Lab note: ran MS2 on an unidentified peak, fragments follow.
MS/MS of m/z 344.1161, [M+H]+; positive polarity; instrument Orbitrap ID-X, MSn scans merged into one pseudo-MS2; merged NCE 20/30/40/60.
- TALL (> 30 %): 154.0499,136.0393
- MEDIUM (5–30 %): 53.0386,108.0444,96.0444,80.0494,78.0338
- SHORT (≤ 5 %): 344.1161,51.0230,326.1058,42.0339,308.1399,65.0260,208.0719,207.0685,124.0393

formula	C18H18ClN3O2
smiles	Cn1cccc(C(=O)N2CCN(C3CC3)c3ccc(Cl)cc32)c1=O
